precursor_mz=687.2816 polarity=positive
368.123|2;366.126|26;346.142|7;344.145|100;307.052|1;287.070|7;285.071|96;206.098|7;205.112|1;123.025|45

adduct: [2M+H]+
formula: C15H22FN3O3S
smiles: C1(NS(=O)(=O)N(C)CC)CCN(C(=O)c2ccccc2F)CC1
name: ethyl({[1-(2-fluorobenzoyl)piperidin-4-yl]sulfamoyl})methylamine
instrument: Bruker timsTOF Pro 2
collision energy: stepped 20/40/60 eV
ccs: 247.3
